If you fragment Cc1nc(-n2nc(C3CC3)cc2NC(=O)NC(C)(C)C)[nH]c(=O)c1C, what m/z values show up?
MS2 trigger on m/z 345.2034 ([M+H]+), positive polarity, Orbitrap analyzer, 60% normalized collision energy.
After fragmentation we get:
55.0542 Th / 10 = C4H7+
68.0495 Th / 6 = C4H6N+
69.0083 Th / 19
122.0350 Th / 2
123.0553 Th / 100 = C6H7N2O+
124.0870 Th / 19 = C6H10N3+
140.0456 Th / 3
150.0663 Th / 44 = C7H8N3O+
246.1353 Th / 6 = C12H16N5O+
272.1147 Th / 16 = C13H14N5O2+
